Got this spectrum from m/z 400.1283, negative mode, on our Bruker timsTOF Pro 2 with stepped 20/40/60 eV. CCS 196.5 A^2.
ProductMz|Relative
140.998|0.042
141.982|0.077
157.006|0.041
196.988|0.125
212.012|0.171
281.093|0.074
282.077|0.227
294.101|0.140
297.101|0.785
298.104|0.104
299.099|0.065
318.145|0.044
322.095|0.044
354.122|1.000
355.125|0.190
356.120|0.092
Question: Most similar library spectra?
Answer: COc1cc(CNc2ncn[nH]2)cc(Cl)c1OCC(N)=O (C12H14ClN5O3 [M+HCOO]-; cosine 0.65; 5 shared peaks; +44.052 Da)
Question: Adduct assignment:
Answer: [M+HCOO]-
Question: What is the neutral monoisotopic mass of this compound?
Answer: 355.1299
Question: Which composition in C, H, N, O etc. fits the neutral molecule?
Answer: C16H22ClN3O4
Question: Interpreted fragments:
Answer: 354.122 C16H21ClN3O4-; 322.095 C15H17ClN3O3-; 318.145 C16H20N3O4-; 297.101 C14H18ClN2O3-; 294.101 C14H17ClN3O2-; 212.012 C9H7ClNO3-; 157.006 C7H6ClO2-
Question: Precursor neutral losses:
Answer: CH2O2 (formic acid from the adduct) to 354.122
Question: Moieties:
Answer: amide, methoxy, primary amine, benzene ring, piperidine, aryl chloride
Question: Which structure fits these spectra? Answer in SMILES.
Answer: COc1cc(C(=O)N2CCCCC2CN)cc(Cl)c1OCC(N)=O
Question: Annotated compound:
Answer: 2-{4-[2-(aminomethyl)piperidine-1-carbonyl]-2-chloro-6-methoxyphenoxy}acetamide
